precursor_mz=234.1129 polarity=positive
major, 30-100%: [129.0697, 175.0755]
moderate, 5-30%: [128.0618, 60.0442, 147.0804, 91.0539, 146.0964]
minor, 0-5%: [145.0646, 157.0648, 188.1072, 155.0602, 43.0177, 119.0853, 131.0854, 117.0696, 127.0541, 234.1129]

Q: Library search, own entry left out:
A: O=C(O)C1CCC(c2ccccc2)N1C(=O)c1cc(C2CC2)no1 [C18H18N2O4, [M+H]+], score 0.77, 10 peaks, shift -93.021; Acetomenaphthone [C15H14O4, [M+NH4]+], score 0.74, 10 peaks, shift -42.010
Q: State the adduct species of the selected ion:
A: [M+H]+
Q: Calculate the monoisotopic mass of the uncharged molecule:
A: 233.1052
Q: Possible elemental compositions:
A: C6H15N7OS (-1.1 ppm), C13H15NO3 (+1.8 ppm), C11H17F2NS (+2.8 ppm), C10H16FNO4 (-3.1 ppm)
Q: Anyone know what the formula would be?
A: C13H15NO3
Q: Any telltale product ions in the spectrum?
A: 91.0539 = benzyl/tropylium
Q: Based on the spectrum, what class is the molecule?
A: Naphthalenes
Q: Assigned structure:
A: CC(=O)NC1(C(=O)O)CCCc2ccccc21
Q: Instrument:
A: Orbitrap ID-X
Q: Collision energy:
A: merged NCE 15/20/60
